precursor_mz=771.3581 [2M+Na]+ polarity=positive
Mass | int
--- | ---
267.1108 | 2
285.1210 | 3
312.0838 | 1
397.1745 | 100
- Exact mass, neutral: 374.1842
- MolecularFormula: C20H26N2O5
- Which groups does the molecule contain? ester; amide; alcohol; benzene ring
- Report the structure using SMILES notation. O=C(COC(=O)C1(O)CCCC1)Nc1ccccc1C(=O)NC1CCCC1
- MS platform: Bruker timsTOF Pro 2
- Collision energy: 20/40/60 eV combined
- CCS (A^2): 271.1
